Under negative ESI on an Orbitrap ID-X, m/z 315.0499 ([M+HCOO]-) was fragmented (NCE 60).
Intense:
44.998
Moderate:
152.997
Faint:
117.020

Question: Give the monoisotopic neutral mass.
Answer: 270.0520
Question: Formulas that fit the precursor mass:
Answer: C16H11FOS (+0.9 ppm), C10H11ClN4O3 (-1.0 ppm), C7H14N2O7S (-1.8 ppm), C9H3FN10 (-3.4 ppm), C8H15O8P (+4.6 ppm); 19 CHNOPSFCl formulas within 5 ppm
Question: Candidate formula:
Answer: C10H11ClN4O3
Question: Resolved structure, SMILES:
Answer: OCC1OC(n2cnc3c(Cl)ncnc32)CC1O
